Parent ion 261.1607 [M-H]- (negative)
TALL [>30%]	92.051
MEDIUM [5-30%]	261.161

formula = C15H22N2O2
fragments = 92.051 C6H6N-
groups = amide, pyridine
smiles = CC1(C)CC(NC(=O)Cc2cccnc2)C(C)(C)O1
instrument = Bruker timsTOF Pro 2
collision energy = 20/40/60 eV combined
ccs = 166.8
